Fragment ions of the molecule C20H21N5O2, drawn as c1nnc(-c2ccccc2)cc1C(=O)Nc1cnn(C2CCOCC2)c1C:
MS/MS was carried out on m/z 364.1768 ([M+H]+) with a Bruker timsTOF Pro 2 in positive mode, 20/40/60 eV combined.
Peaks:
(127.055,9) (128.055,5) (130.066,6) (155.061,6)
(156.069,28) (185.071,5) (280.120,59) (364.177,100)
CCS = 190.8
